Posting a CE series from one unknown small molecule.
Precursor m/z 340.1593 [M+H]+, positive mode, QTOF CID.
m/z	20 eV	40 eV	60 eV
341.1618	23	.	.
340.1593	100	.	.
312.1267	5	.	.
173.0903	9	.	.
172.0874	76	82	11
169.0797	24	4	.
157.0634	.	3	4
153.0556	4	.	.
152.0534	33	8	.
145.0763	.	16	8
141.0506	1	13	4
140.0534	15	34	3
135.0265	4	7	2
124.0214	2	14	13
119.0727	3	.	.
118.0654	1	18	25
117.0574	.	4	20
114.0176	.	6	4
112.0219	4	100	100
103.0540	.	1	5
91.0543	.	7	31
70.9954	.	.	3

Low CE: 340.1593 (C18H22N5S+) most intense. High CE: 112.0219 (C5H6NS+) most intense.
1. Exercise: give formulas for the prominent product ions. 172.0874 C10H10N3+, 169.0797 C8H13N2S+, 152.0534 C8H10NS+, 140.0534 C7H10NS+, 124.0214 C6H6NS+, 118.0654 C8H8N+, 117.0574 C8H7N+, 112.0219 C5H6NS+
2. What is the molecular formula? C18H21N5S
3. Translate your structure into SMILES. CC(NCc1cnc(C2CCC2)s1)c1ccc(-n2cncn2)cc1
